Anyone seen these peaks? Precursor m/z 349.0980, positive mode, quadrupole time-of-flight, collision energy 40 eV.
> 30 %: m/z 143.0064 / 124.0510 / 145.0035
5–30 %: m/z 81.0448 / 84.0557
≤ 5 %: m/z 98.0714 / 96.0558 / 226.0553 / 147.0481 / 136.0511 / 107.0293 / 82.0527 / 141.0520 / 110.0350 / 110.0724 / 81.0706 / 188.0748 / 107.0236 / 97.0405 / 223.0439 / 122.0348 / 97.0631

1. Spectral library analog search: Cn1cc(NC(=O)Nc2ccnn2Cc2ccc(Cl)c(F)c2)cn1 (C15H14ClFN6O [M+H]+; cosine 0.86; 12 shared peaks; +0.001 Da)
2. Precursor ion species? [M+H]+
3. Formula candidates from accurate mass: C15H14ClFN6O (+1.6 ppm), C10H22FN2O6PS (-3.7 ppm), C10H21ClN2O9 (-8.1 ppm); 108 CHNOPSFCl formulas within 10 ppm
4. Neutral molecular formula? C15H14ClFN6O
5. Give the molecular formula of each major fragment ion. 143.0064 C7H5ClF+, 124.0510 C5H6N3O+, 98.0714 C4H8N3+, 84.0557 C3H6N3+, 81.0448 C4H5N2+
6. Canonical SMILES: Cc1n[nH]cc1NC(=O)Nc1ccnn1Cc1ccc(Cl)c(F)c1
